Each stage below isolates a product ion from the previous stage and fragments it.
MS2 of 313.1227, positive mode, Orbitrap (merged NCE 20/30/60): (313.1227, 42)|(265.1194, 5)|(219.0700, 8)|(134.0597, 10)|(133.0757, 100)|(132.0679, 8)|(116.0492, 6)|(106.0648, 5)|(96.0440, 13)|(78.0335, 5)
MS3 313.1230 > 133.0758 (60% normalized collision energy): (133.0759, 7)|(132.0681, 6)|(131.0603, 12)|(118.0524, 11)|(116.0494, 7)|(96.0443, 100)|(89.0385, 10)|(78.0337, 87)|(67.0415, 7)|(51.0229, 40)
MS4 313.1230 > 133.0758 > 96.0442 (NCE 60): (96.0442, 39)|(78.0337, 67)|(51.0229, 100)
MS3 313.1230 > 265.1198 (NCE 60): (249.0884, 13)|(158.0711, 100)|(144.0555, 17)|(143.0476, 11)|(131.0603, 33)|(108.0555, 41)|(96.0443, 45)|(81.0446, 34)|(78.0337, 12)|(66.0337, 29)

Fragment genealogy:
C15H17N6S+ -(C7H8N4S)-> C8H9N2+
C15H17N6S+ -(CH4S)-> C14H13N6+
Ion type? [M+H]+. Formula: C15H16N6S. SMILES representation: CSc1ncc(C#N)c(N(C)C2CN(c3ccccn3)C2)n1. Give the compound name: 4-{methyl[1-(pyridin-2-yl)azetidin-3-yl]amino}-2-(methylsulfanyl)pyrimidine-5-carbonitrile.
